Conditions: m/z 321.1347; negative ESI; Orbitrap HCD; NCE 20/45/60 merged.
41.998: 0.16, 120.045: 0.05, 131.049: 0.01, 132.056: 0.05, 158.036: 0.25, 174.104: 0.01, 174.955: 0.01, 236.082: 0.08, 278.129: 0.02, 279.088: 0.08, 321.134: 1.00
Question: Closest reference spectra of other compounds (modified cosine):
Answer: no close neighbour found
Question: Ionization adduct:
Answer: [M-H]-
Question: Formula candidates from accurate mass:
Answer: C13H19ClN8 (-0.4 ppm), C13H18F4N4O (+0.9 ppm), C18H18N4O2 (-3.1 ppm), C10H20ClFN8O (-4.0 ppm), C11H23F4N2O2P (-4.2 ppm); 19 CHNOPSFCl formulas within 5 ppm
Question: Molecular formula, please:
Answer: C18H18N4O2
Question: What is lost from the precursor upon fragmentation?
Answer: C3H6 (propene) to 279.088
Question: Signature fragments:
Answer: 41.998 = cyanate
Question: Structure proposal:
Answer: CCCn1c(NC(=O)c2cccc(C(N)=O)c2)nc2ccccc21
Question: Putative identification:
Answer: Takinib
